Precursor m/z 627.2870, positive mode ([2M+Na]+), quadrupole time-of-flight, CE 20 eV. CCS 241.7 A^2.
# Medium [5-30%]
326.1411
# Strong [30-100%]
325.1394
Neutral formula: C14H18N6O2. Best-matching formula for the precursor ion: C28H36N12NaO4+. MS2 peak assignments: 325.1394 C14H18N6NaO2+.
